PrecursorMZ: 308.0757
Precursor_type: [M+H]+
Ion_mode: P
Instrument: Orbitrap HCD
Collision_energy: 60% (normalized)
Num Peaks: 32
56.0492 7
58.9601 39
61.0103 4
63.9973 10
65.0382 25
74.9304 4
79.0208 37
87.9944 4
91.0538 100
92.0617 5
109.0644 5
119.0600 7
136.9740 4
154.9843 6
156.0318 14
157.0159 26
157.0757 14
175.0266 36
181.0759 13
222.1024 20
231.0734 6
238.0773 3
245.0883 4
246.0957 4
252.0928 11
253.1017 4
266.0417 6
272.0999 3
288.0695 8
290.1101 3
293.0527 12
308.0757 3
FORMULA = C15H12ClF2N3
GROUPS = benzene ring; pyrazole; pyrimidine
SMILES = Cc1ccc(-c2cc3nc(C)cc(C(F)(F)Cl)n3n2)cc1
